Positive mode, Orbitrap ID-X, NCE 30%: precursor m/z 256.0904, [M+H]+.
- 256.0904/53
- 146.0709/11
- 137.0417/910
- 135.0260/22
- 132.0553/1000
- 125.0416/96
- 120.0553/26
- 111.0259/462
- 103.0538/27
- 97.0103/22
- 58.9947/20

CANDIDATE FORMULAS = C14H13N3S (+0.4 ppm), C9H16F2NO3P (-1.8 ppm), C13H15ClFNO (+2.0 ppm), C10H16ClF2NO2 (-2.5 ppm), C12H15FNO2P (+2.7 ppm); 9 CHNOPSFCl formulas within 5 ppm
FORMULA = C14H13N3S
FRAGMENTS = 137.0417 C8H9S+, 132.0553 C7H6N3+, 125.0416 C7H9S+, 111.0259 C6H7S+
SMILES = CC1c2ccsc2CCN1c1ccc(C#N)cn1
NAME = 6-{4-methyl-4H,5H,6H,7H-thieno[3,2-c]pyridin-5-yl}pyridine-3-carbonitrile
